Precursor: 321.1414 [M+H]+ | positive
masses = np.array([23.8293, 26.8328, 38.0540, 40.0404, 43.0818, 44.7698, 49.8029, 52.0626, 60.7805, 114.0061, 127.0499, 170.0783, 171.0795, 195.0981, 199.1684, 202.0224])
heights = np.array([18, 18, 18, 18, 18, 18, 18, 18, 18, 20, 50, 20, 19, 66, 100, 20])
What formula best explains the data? C17H18F2N2O2. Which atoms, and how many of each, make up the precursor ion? C17H19F2N2O2+. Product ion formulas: 195.0981 C12H13F2+; 170.0783 C9H10F2N+; 127.0499 C5H7N2O2+. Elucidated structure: Cc1ocnc1C(=O)NC1(c2ccc(F)cc2F)CCCCC1. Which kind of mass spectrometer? Bruker timsTOF Pro 2. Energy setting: 20 eV. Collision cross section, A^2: 185.1.
